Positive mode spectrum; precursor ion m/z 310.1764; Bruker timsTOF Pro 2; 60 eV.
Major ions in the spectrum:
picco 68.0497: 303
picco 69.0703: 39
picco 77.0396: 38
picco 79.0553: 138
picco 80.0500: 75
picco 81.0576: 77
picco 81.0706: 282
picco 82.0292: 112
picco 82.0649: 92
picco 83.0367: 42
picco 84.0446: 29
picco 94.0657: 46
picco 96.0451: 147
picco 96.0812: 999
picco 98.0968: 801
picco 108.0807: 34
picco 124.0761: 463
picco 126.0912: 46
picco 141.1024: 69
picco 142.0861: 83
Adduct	[M+H]+
Formula	C15H23N3O4
Smiles	CC1CC(C(=O)O)CN(C(=O)NC2CC(=O)N(C3CC3)C2)C1
